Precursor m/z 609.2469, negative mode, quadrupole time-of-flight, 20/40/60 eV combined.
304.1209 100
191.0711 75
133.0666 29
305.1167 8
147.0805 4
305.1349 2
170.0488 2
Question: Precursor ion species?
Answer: [2M-H]-
Question: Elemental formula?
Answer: C16H19NO5
Question: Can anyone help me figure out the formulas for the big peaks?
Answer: 304.1209 C16H18NO5-; 191.0711 C11H11O3-; 147.0805 C10H11O-; 133.0666 C9H9O-
Question: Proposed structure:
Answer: O=C(O)C1COCCN1C(=O)COc1ccc2c(c1)CCC2
